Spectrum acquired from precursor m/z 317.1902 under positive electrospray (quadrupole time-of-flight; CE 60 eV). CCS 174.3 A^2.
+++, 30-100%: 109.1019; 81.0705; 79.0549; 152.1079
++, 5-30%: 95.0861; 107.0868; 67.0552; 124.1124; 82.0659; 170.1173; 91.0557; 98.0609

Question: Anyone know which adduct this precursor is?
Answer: [M+H]+
Question: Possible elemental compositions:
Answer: C15H28N2O3S (+2.7 ppm), C20H25FO2 (-3.0 ppm), C8H25FN8O2S (+7.6 ppm), C15H25FN2O4 (+9.8 ppm); 21 CHNOPSFCl formulas within 10 ppm
Question: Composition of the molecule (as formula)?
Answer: C15H28N2O3S
Question: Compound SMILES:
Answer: CC(C)(C)S(=O)(=O)CCNC(=O)N1CCC2CCCCC21
